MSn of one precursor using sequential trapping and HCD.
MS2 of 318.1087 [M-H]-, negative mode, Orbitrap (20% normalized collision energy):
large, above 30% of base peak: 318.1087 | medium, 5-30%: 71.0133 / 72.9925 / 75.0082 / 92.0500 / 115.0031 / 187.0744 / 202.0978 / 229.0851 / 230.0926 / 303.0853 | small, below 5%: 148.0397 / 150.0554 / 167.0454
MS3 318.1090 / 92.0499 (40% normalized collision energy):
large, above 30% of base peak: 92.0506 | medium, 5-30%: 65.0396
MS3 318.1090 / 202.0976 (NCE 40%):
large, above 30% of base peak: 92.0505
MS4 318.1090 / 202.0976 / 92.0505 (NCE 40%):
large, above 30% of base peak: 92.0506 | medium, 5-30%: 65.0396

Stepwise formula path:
C15H16N3O5-, minus C4H4O4 gives C11H12N3O-
- Proposed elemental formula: C15H17N3O5
- SMILES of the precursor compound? C(=O)(O)COCC(=O)Nc1c(C)n(C)n(-c2ccccc2)c1=O
